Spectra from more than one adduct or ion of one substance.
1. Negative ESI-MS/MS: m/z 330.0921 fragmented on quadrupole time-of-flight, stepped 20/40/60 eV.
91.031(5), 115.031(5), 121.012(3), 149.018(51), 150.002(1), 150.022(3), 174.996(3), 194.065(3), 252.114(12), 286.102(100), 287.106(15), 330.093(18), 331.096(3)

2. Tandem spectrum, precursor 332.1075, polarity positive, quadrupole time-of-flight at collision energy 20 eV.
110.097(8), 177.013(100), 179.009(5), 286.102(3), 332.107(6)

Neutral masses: 331.0994 from 330.0921 as [M-H]-; 331.1002 from 332.1075 as [M+H]+.
{"formula": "C16H17N3O3S", "fragments": "from the [M-H]- precursor, 286.102 C15H16N3OS-, 174.996 C8H3N2OS-, 149.018 C7H5N2S-", "smiles": "O=C(O)C1C2CCCC2CN1C(=O)c1ccc(-c2cc[nH]n2)s1", "name": "2-[5-(1H-pyrazol-3-yl)thiophene-2-carbonyl]-octahydrocyclopenta[c]pyrrole-1-carboxylic acid"}
